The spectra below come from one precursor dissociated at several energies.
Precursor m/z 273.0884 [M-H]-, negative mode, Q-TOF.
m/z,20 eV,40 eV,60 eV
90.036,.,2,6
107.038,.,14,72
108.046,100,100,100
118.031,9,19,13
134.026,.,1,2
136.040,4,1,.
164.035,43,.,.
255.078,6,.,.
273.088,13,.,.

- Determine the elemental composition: C14H14N2O4
- Inferred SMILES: CC(NC(=O)c1ccoc1)C(=O)Nc1ccccc1O
- Best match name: 2-[(furan-3-yl)formamido]-N-(2-hydroxyphenyl)propanamide
